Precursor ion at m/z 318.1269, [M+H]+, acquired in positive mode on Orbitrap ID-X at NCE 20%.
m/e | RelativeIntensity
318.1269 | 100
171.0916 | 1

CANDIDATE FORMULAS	C16H19N3O2S (-0.5 ppm), C10H18F3N3O5 (-0.7 ppm), C13H17F2N3O4 (+2.9 ppm), C11H19F4N3OS (+3.6 ppm), C11H14F3N7O (-4.9 ppm); 25 CHNOPSFCl formulas within 5 ppm
FORMULA	C16H19N3O2S
RDBE	9
GROUPS	sulfonamide; pyridine; piperidine
SMILES	O=S(=O)(C1CC1)N1CCC(c2ccc3cccnc3n2)CC1
